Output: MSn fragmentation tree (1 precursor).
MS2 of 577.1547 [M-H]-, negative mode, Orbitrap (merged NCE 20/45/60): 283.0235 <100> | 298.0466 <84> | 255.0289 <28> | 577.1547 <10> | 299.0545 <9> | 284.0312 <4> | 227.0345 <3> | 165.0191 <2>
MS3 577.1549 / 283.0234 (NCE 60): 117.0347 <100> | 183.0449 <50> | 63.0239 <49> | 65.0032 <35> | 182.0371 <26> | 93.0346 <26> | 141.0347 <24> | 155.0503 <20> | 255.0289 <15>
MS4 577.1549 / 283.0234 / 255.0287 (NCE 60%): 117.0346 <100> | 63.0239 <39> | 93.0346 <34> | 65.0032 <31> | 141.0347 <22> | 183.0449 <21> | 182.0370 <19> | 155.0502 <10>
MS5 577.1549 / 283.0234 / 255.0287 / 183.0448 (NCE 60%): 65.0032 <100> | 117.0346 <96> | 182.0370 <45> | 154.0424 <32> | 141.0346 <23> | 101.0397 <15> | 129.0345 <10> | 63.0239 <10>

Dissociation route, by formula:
C27H29O14-, minus C12H22O8 gives C15H7O6-, minus CO gives C14H7O5-
Suggest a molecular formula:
C27H30O14
Suggested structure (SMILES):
COc1cc(O)c2c(=O)c(OC3OC(CO)C(O)C3OC3OC(C)C(O)C(O)C3O)c(-c3ccc(O)cc3)oc2c1
